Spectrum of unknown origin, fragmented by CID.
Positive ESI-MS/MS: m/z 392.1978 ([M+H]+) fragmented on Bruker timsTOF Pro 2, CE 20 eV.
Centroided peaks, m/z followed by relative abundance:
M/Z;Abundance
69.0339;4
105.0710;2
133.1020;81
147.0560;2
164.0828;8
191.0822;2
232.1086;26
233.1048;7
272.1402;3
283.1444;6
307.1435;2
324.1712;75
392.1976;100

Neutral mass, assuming [M+H]+: 392.1978 - 1.0073 = 391.1905 Da.
Got 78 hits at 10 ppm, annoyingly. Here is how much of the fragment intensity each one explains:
C21H30NO4P -1.8 ppm, 100%
C23H25N3O3 +2.4 ppm, 100%
C18H26ClN7O +4.6 ppm, 100%
Parsimony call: C23H25N3O3 (+2.4 ppm, RDBE 13) beats C21H30NO4P, which covers the fragments equally but needs more heteroatom kinds.
Observed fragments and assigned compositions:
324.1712 C19H22N3O2+, loss of C4H4O
232.1086 C12H14N3O2+, loss of C11H12O
164.0828 C8H10N3O+, loss of C15H16O2
133.1020 C10H13+, loss of C13H13N3O3
69.0339 C4H5O+, loss of C19H21N3O2
Fragment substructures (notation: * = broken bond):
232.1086 *Nc1ccc(OCc2noc(C3CC3)n2)cc1
133.1020 *C(C)(C)c1ccc(C)cc1
69.0339 *C(=O)C(*)(C)C
Matched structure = N-{4-[(5-cyclopropyl-1,2,4-oxadiazol-3-yl)methoxy]phenyl}-2-methyl-2-(4-methylphenyl)propanamide, C23H25N3O3, Cc1ccc(C(C)(C)C(=O)Nc2ccc(OCc3noc(C4CC4)n3)cc2)cc1
